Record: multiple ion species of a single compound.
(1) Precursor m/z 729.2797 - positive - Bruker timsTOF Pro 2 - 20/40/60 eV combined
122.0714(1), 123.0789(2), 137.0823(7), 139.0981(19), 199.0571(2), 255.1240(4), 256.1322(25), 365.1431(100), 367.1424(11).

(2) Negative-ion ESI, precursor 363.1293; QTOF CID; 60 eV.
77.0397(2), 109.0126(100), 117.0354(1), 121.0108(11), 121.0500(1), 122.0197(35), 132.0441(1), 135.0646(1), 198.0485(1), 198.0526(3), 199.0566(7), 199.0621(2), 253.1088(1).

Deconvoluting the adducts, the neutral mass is 364.1362 from 729.2797 as [2M+H]+, 364.1366 from 363.1293 as [M-H]-.
Elemental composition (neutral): C20H20N4OS. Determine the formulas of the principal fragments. from the [M-H]- precursor, 122.0197 C7H6S-; 121.0108 C7H5S-; 109.0126 C6H5S-. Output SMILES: O=C(NCc1nnc2n1CCC2)C(Sc1ccccc1)c1ccccc1.
